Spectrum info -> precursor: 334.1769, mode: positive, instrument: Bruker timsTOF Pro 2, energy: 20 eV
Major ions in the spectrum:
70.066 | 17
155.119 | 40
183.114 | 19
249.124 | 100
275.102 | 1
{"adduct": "[M+H]+", "neutral_mass": "333.1689", "precursor_ion": "C17H24N3O4+", "fragments": "249.124 C13H17N2O3+, 183.114 C9H15N2O2+, 155.119 C8H15N2O+", "diagnostic_ions": "70.066 = pyrrolinium (proline/pyrrolidine immonium)", "formula": "C17H23N3O4", "rdbe": "8", "groups": "carboxylic acid, amide, urea, benzene ring, pyrrolidine", "smiles": "Cc1cc(NC(=O)C2CCCN2C(=O)NC(C)C)ccc1C(=O)O"}
